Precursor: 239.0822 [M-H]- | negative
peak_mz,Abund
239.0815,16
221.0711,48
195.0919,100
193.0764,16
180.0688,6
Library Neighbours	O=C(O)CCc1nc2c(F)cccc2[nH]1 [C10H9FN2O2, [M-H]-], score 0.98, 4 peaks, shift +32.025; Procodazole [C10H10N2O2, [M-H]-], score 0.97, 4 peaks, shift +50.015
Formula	C14H12N2O2
Fragments	221.0711 C14H9N2O-; 195.0919 C13H11N2-; 193.0764 C13H9N2-
Groups	carboxylic acid, benzene ring, pyridine, indole
Smiles	O=C(O)CCc1nccc2c1[nH]c1ccccc12
Name	3-(9H-pyrido(3,4-b)indol-1-yl)propanoic acid
Main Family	Simaroubaceae
Instrument	Orbitrap ID-X
Collision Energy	NCE 30%
